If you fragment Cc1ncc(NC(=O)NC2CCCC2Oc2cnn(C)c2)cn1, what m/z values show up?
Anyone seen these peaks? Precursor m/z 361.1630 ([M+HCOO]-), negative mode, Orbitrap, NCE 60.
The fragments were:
strong (>30%): 108.056
medium (5-30%): 44.998 81.045 97.040
